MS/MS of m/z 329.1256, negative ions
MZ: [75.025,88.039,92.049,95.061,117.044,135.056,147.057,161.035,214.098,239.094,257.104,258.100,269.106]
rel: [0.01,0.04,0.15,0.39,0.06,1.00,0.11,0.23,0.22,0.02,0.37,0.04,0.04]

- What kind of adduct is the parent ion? [M-H]-
- Proposed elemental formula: C16H18N4O4
- Proposed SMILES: Cc1c(C(=O)Nc2ccc(C(=O)NCCC(=O)O)cc2)cnn1C
- Which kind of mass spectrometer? Bruker timsTOF Pro 2
- Collision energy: 40 eV
- Collision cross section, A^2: 191.7
